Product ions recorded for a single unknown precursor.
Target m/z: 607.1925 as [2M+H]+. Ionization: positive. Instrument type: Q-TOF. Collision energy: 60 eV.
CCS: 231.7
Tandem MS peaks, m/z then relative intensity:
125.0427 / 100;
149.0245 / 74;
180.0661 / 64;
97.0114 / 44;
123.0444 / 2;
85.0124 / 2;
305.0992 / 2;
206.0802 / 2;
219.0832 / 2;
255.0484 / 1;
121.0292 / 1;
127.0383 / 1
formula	C16H17NO3S
smiles	CC(Cc1ccsc1)N(C)C(=O)c1cccc(C(=O)O)c1
